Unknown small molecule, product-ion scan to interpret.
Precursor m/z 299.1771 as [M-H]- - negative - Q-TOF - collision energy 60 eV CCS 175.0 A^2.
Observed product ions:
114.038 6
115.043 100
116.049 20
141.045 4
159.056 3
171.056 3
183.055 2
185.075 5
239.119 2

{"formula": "C18H24N2O2", "smiles": "CCN(C(=O)c1ccc2[nH]ccc2c1)C1CCOC(C)(C)C1"}
